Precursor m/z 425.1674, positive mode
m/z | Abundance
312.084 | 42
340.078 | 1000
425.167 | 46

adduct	[M+H]+
candidate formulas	C19H28N4O3S2 (-0.4 ppm), C14H20F4N8O3 (+1.6 ppm), C21H23F3N2O4 (-2.0 ppm), C15H28ClF3N2O6 (+3.1 ppm), C13H25ClN8O6 (+3.7 ppm); 96 CHNOPSFCl formulas within 5 ppm
formula	C19H28N4O3S2
smiles	CCCN(C)S(=O)(=O)c1cc(-c2nc(C)cs2)n(CC(=O)N2CCCCC2)c1
name	N-METHYL-5-(4-METHYL-1,3-THIAZOL-2-YL)-1-[2-OXO-2-(PIPERIDIN-1-YL)ETHYL]-N-PROPYL-1H-PYRROLE-3-SULFONAMIDE
instrument	Orbitrap ID-X
collision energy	20% (normalized)
